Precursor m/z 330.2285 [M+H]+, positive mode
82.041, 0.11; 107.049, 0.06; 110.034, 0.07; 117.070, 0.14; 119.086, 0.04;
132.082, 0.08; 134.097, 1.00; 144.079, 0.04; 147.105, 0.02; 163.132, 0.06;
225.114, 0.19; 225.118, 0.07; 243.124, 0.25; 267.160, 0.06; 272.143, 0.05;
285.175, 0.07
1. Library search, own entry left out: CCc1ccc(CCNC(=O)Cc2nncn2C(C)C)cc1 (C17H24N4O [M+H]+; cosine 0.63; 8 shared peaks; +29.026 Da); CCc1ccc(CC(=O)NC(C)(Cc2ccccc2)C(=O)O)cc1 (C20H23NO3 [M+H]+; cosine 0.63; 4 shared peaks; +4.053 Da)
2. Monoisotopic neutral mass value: 329.2216
3. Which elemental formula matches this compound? C18H27N5O
4. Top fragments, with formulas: 243.124 C13H15N4O+; 225.114 C13H13N4+; 134.097 C9H12N+
5. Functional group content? amide; tertiary amine; benzene ring
6. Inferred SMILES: Cc1ccc(C(CNC(=O)Cc2nncn2C(C)C)N(C)C)cc1
7. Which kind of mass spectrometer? Bruker timsTOF Pro 2
8. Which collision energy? 40 eV
9. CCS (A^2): 180.9
